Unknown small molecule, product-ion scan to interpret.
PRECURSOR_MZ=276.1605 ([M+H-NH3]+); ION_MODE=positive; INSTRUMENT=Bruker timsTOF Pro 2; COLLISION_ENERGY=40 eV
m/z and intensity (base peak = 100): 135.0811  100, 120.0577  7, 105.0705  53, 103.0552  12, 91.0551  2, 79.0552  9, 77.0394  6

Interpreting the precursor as [M+H-NH3]+ gives M = 276.1605 + 16.0193, i.e. 292.1798 Da.
Of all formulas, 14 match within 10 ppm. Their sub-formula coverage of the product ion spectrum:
C9H24N8OS +1.3 ppm, 94%
C16H24N2O3 +3.7 ppm, 100%
C10H25N6O2P +7.2 ppm, 94%
C11H22F2N6O -8.7 ppm, 94%
C9H21FN8O2 +9.0 ppm, 94%
Highest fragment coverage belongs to C16H24N2O3, which deviates by +3.7 ppm and has RDBE 6.
Fragment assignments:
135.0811 C9H11O+, loss of C7H11NO2
120.0577 C8H8O+, loss of C8H14NO2
105.0705 C8H9+, loss of C8H13NO3
103.0552 C8H7+, loss of C8H15NO3
79.0552 C6H7+, loss of C10H15NO3
Result: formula C16H24N2O3, SMILES COc1ccccc1C(C)CC(=O)N(CC(N)=O)C(C)C
